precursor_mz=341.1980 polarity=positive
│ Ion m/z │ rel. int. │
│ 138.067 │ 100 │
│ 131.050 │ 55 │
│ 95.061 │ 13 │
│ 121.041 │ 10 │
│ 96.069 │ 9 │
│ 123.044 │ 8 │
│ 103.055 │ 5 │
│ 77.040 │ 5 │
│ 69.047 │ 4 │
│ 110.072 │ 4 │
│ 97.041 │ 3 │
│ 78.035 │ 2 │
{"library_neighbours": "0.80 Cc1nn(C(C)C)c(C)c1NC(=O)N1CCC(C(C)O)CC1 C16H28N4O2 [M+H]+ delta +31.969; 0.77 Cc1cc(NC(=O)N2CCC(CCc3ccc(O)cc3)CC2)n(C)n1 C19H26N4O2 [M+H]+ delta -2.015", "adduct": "[M+H]+", "neutral_mass": "340.1899", "candidate_formulas": "C10H26FN8O2P (+2.0 ppm), C19H24N4O2 (+2.3 ppm), C11H28N6O4S (+4.3 ppm), C18H28O6 (+6.3 ppm); 37 CHNOPSFCl formulas within 10 ppm", "formula": "C19H24N4O2", "smiles": "Cc1nn(C(C)C)c(C)c1NC(=O)N(C)Cc1cc2ccccc2o1", "instrument": "Bruker timsTOF Pro 2", "collision_energy": "60 eV", "ccs": "187.8"}
